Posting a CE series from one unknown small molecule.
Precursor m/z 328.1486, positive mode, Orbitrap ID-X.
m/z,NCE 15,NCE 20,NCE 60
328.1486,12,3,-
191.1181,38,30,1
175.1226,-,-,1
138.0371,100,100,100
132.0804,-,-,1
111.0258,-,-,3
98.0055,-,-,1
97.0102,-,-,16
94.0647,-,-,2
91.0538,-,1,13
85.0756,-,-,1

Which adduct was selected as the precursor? [M+H]+
Fragment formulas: 191.1181 C11H15N2O+; 138.0371 C7H8NS+; 91.0538 C7H7+
What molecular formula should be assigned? C18H21N3OS
Candidate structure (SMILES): O=C1CN(Cc2nc3c(s2)CCC3)CCN1Cc1ccccc1
